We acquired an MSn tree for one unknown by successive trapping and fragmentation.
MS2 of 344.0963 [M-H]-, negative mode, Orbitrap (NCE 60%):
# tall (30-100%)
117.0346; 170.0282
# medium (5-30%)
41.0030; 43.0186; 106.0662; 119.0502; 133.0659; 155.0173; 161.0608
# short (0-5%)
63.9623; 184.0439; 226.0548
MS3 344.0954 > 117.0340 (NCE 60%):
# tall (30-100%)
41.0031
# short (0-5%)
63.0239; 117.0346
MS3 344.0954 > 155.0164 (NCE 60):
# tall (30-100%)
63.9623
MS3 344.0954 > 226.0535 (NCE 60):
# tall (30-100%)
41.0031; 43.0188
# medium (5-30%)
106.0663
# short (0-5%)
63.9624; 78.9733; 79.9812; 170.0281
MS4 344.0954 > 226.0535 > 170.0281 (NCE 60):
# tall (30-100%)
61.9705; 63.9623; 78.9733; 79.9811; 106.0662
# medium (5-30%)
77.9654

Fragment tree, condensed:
C18H18NO4S- -(C10H13NO3S)-> C8H5O-
C18H18NO4S- -(C11H11NO2)-> C7H7O2S-
C18H18NO4S- -(C8H6O)-> C10H12NO3S- -(C3H4O)-> C7H8NO2S-
Question: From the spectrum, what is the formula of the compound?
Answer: C18H19NO4S
Question: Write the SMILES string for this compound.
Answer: Cc1cccc(S(=O)(=O)NCCC(O)c2cc3ccccc3o2)c1
